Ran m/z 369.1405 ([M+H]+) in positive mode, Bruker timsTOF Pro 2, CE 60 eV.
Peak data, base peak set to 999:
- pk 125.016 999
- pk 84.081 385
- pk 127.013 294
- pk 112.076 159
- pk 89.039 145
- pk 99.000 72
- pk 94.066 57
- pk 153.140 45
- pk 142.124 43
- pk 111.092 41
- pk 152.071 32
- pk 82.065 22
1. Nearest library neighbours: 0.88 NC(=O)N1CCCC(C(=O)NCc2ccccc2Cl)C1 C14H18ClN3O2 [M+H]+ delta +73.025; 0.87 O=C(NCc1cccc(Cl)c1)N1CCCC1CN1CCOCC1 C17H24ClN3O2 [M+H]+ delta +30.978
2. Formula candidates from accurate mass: C18H25ClN2O2S (+1.9 ppm), C16H21F5N2S (-3.6 ppm), C14H23F3N4S2 (+4.3 ppm), C19H26ClO3P (+6.6 ppm); 100 CHNOPSFCl formulas within 10 ppm
3. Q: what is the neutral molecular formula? C18H25ClN2O2S
4. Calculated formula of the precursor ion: C18H26ClN2O2S+
5. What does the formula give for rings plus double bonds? 7
6. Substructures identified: amide, thioether, benzene ring, piperidine, aryl chloride
7. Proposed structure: CCCNC(=O)C1CCCN(C(=O)CSCc2cccc(Cl)c2)C1
